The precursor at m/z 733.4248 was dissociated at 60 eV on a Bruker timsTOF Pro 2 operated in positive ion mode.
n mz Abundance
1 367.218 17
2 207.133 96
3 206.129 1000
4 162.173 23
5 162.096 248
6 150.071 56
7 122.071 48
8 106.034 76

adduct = [2M+H]+
neutral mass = 366.2089
formula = C18H30N4O2S
rdbe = 6
smiles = CC(C)Cn1ncc(NC(=O)N2CCS(=O)C(C)(C)CC2)c1C1CC1
